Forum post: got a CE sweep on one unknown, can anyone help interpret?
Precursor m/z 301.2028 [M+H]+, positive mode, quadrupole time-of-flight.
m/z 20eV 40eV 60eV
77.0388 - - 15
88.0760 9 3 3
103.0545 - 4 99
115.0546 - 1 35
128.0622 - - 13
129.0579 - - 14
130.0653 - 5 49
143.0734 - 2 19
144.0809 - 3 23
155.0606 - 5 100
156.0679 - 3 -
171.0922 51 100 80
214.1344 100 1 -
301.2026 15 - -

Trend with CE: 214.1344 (C13H16N3+) dominant early, 155.0606 (C10H7N2+) dominant late.
- Elemental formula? C17H24N4O
- Output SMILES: CC(CC(=O)N(C)C)NCc1cccc(-c2cnn(C)c2)c1
- Name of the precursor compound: N,N-dimethyl-3-({[3-(1-methyl-1H-pyrazol-4-yl)phenyl]methyl}amino)butanamide
